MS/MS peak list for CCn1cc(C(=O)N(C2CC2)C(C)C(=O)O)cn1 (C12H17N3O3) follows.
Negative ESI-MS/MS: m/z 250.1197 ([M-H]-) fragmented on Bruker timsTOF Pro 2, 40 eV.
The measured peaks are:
strong (>30%): 121.040 95.062
medium (5-30%): 178.098 163.087 162.031 160.051 151.086 149.071 135.055 123.055 122.035 108.082 96.046 95.025 94.017 67.031
